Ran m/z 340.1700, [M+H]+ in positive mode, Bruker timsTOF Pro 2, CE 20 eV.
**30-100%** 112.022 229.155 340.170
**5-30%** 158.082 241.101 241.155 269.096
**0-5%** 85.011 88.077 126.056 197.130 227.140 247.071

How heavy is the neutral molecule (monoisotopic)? 339.1617
Elemental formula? C16H25N3O3S
Unsaturation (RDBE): 6
Which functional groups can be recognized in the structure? amide; lactam; methoxy; thiazole
Any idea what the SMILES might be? N(CCOC)(Cc1scnc1C)C(=O)C1CC(=O)N(CCC)C1
